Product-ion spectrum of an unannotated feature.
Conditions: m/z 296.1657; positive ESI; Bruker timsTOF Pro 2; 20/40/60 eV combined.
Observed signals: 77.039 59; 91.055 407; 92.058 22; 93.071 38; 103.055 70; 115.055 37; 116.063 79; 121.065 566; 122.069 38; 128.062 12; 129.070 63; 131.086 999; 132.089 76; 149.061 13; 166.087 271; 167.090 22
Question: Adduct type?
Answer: [M+H]+
Question: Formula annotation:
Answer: C19H21NO2
Question: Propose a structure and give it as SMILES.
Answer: CC(C(=O)NC1CCCc2ccccc21)c1cccc(O)c1
